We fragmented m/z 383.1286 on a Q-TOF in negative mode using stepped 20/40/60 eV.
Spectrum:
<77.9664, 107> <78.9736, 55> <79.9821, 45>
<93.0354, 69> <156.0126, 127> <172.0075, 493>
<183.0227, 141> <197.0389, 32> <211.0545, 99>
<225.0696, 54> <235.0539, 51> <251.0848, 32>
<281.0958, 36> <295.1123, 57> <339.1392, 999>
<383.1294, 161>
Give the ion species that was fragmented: [M-H]-. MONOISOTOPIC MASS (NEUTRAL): 384.1355. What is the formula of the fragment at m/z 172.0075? C6H6NO3S-. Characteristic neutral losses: CO2 (carbon dioxide) to 339.1392. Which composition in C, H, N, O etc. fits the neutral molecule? C17H24N2O6S. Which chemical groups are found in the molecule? carboxylic acid, aniline nitrogen, sulfonamide, benzene ring, morpholine. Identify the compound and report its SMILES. C1CC2(CC(C)O1)CN(c1ccc(S(N)(=O)=O)cc1C(=O)O)CC(C)O2.
